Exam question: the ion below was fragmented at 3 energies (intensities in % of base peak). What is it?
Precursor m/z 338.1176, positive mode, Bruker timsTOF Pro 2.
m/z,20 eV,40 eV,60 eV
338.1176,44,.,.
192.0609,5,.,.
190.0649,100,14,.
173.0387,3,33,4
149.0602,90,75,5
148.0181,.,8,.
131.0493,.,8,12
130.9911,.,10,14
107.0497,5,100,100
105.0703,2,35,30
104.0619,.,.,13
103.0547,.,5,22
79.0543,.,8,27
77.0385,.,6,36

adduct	[M+H]+
fragments	149.0602 C9H9O2+, 131.0493 C9H7O+, 130.9911 C3H3N2O2S+, 107.0497 C7H7O+, 105.0703 C8H9+, 104.0619 C8H8+, 103.0547 C8H7+, 79.0543 C6H7+
formula	C15H19N3O4S
smiles	c1(CC(=O)O)ccc(CNS(=O)(=O)c2cn(C(C)C)cn2)cc1
